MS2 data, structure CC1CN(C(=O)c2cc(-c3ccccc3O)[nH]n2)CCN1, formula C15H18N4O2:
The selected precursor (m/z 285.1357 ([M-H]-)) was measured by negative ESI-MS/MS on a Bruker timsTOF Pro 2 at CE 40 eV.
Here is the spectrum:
101.040; 3
115.055; 3
118.030; 57
129.035; 37
131.050; 4
157.030; 22
159.057; 4 "C9H7N2O-"
172.065; 3 "C10H8N2O-"
185.035; 19 "C10H5N2O2-"
200.059; 3 "C11H8N2O2-"
214.063; 5 "C11H8N3O2-"
216.078; 3 "C11H10N3O2-"
228.078; 5 "C12H10N3O2-"
269.105; 3 "C14H13N4O2-"
283.121; 3
285.136; 100 "C15H17N4O2-"
CCS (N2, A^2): 171.4
